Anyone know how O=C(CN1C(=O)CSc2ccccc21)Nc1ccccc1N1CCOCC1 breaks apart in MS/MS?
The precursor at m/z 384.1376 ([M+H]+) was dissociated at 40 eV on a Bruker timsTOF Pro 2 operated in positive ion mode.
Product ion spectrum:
```
add_peak(150.038, 100) C8H8NS+
add_peak(178.033, 32) C9H8NOS+
add_peak(117.058, 9) C8H7N+
add_peak(206.028, 4) C10H8NO2S+
```
CCS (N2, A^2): 184.3
